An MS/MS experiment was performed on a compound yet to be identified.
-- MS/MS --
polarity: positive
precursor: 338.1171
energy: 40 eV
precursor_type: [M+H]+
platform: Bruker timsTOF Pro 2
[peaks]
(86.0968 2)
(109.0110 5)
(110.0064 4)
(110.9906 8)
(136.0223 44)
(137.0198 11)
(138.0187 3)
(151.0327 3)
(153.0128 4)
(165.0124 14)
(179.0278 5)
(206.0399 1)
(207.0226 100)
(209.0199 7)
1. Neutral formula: C15H19N3O4S
2. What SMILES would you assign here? CC(C)(C)C(NC(=O)CCc1nnc(-c2ccsc2)o1)C(=O)O
